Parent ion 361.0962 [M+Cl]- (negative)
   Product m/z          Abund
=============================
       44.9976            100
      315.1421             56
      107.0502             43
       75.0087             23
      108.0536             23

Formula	C18H18N2O4
Fragments	107.0502 C7H7O-
Smiles	COc1cccc(NC(=O)NCC(c2ccco2)c2ccco2)c1
Instrument	Orbitrap ID-X, MSn scans merged into one pseudo-MS2
Collision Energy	merged NCE 15/20/40/60
